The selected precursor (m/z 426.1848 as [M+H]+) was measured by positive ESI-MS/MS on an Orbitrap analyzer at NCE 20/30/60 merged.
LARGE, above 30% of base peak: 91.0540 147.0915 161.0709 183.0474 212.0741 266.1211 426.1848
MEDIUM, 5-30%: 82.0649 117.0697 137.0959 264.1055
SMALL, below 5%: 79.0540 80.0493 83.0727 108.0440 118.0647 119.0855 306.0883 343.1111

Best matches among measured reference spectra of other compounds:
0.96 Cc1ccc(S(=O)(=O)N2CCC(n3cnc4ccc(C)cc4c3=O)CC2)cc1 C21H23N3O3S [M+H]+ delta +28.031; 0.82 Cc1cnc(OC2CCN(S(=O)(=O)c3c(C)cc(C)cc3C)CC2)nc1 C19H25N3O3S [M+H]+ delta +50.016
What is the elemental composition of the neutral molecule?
C23H27N3O3S
Q: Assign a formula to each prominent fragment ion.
266.1211 C14H20NO2S+, 264.1055 C14H18NO2S+, 212.0741 C10H14NO2S+, 183.0474 C9H11O2S+, 161.0709 C9H9N2O+, 147.0915 C9H11N2+, 91.0540 C7H7+, 82.0649 C5H8N+
Structure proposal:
CCCc1ccc(S(=O)(=O)N2CCC(n3cnc4c(C)cccc4c3=O)CC2)cc1
Which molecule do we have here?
8-METHYL-3-[1-(4-PROPYLBENZENESULFONYL)PIPERIDIN-4-YL]-3,4-DIHYDROQUINAZOLIN-4-ONE
